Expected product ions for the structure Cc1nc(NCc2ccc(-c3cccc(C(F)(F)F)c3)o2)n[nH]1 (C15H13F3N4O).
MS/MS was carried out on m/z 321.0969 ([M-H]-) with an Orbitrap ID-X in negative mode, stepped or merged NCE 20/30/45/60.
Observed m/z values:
strong: m/z 97.0513 [C3H5N4-] 187.0373 321.0970
medium: m/z 41.0027 96.0436 [C3H4N4-] 107.0357 123.0670 145.0262 [C7H4F3-] 175.0621 [C8H7N4O-]
weak: m/z 147.0671 [C7H7N4-]
